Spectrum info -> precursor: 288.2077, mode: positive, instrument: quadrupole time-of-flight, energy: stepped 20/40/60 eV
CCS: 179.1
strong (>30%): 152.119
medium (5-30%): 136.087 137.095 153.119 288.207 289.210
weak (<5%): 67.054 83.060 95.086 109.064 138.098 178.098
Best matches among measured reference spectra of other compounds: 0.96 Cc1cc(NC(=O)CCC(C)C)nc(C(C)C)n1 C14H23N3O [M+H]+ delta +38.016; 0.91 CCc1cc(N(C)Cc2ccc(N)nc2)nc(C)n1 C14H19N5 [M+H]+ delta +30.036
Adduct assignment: [M+H]+
Which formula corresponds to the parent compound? C17H25N3O
Formula, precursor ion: C17H26N3O+
Peak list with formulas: 152.119 C8H14N3+; 137.095 C9H13O+; 136.087 C7H10N3+
Anyone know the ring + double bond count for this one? 7
Please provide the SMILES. Cc1cc(NC(=O)CC(C2CC2)C2CC2)nc(C(C)C)n1
